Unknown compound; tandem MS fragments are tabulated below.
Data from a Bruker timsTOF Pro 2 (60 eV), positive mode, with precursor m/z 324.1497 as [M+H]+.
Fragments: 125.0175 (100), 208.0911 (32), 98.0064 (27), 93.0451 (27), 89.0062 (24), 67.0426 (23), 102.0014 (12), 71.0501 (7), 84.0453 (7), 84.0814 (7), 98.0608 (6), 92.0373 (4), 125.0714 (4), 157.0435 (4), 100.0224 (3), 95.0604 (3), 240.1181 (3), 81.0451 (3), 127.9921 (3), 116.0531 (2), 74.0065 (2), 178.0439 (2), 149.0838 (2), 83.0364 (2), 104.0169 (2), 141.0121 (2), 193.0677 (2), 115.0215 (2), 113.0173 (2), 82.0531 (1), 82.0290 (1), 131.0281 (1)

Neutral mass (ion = [M+H]+): 324.1497 - 1.0073 = 323.1424 Da.
Only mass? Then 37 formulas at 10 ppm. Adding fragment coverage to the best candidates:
C11H22FN5O3S -1.0 ppm, 99%
C14H21N5O2S +2.6 ppm, 100%
C9H22ClN9S +5.2 ppm, 92%
C11H19F2N5O4 +5.9 ppm, 96%
C16H19F2N3O2 -6.5 ppm, 96%
Equal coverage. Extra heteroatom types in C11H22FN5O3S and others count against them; C14H21N5O2S stands (+2.6 ppm, RDBE 7).
Fragment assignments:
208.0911 C10H14N3S+, loss of C4H8N2O2
125.0175 C5H5N2S+, loss of C9H17N3O2
93.0451 C5H5N2+, loss of C9H17N3O2S
71.0501 C4H7O+, loss of C10H15N5OS
67.0426 C4H5N+, loss of C10H17N4O2S
Annotated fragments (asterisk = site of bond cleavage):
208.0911 *C1CC(*)N(c2nc(C(C)(C)C)ns2)C1
71.0501 *CC(C*)OC
The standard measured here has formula C14H21N5O2S and structure COC1CC(c2nnc(C)o2)N(c2nc(C(C)(C)C)ns2)C1.
